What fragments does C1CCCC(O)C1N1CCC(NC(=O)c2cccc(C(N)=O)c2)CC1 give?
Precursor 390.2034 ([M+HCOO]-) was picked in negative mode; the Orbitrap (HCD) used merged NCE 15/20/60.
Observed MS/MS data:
41.9981 107 CNO-
44.9977 999
120.0449 33 C7H6NO-
344.1977 733 C19H26N3O3-
390.2029 230
